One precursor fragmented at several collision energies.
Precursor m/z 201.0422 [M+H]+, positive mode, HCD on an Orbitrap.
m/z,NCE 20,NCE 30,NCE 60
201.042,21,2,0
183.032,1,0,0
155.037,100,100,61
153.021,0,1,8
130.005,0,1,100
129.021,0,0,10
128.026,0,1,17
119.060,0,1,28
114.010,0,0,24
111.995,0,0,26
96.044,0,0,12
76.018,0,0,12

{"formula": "C8H9ClN2O2", "smiles": "CN(CC(=O)O)c1ccc(Cl)cn1", "name": "2-[(5-chloropyridin-2-yl)(methyl)amino]acetic acid"}
